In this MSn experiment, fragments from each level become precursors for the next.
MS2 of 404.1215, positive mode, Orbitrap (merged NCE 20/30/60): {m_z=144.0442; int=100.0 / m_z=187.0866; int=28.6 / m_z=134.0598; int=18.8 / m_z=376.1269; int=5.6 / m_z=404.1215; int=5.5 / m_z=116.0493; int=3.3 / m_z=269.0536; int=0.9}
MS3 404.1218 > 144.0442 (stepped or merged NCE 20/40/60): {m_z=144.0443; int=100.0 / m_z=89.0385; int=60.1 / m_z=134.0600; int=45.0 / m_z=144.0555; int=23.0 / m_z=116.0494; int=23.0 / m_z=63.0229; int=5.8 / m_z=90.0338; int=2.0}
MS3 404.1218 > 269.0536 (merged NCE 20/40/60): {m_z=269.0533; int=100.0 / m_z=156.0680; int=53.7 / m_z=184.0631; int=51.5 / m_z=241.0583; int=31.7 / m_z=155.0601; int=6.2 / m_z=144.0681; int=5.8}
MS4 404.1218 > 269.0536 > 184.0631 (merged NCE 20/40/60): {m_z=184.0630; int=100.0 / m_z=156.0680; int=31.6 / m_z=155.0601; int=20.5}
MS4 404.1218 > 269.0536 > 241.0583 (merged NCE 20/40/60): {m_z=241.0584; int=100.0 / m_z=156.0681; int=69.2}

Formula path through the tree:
C20H17F3N3O3+ -(C11H11F3N2O2)-> C9H6NO+
C20H17F3N3O3+ -(C8H9NO)-> C12H8F3N2O2+ -(CF3O)-> C11H8N2O+
C20H17F3N3O3+ -(C8H9NO)-> C12H8F3N2O2+ -(CO)-> C11H8F3N2O+
- Ionized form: [M+H]+
- Suggest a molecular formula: C20H16F3N3O3
- Putative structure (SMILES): O=C1NCCN(C(=O)c2ccc3cc[nH]c3c2)C1c1ccc(OC(F)(F)F)cc1
